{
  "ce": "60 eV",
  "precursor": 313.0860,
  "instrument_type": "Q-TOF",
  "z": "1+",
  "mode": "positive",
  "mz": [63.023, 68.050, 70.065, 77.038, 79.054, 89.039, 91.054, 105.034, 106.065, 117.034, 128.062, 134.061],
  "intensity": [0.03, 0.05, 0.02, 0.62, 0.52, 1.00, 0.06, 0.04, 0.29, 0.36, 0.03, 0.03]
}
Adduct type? [M+H]+. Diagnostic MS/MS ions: 105.034 = benzoyl; 77.038 = phenyl; 70.065 = pyrrolinium (proline/pyrrolidine immonium). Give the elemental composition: C13H16N2O5S. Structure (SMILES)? Cc1ccc(S(=O)(=O)N2CCC(C(=O)O)C2)cc1C(N)=O.
